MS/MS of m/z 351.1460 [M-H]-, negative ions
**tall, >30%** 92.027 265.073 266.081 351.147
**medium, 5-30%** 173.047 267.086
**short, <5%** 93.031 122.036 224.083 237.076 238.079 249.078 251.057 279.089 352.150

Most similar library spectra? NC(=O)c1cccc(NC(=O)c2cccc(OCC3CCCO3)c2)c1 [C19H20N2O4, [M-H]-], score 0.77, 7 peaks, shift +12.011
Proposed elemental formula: C19H20N4O3
Elemental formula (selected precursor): C19H19N4O3-
Fragment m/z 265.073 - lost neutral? C5H10O
Enter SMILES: n1c(C)nc2ccc(NC(=O)c3cccc(OCC4CCCO4)c3)cn12
So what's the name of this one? N-{2-methyl-[1,2,4]triazolo[1,5-a]pyridin-6-yl}-3-[(oxolan-2-yl)methoxy]benzamide
Which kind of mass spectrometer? Bruker timsTOF Pro 2
Energy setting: 40 eV
CCS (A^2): 195.7
